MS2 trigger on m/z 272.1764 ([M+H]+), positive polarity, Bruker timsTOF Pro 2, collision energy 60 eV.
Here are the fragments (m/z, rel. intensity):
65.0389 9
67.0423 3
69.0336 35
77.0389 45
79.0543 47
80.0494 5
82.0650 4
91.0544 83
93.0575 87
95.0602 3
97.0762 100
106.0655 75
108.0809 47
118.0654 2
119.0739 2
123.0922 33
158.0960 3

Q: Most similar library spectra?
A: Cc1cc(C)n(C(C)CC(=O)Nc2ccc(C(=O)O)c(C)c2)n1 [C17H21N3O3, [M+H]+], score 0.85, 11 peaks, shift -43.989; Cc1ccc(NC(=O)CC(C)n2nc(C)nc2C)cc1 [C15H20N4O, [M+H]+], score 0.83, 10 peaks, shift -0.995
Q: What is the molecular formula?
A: C16H21N3O
Q: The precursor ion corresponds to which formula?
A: C16H22N3O+
Q: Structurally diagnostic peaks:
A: 77.0389 = phenyl
Q: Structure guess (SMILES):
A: Cc1ccc(NC(=O)CC(C)n2nc(C)cc2C)cc1
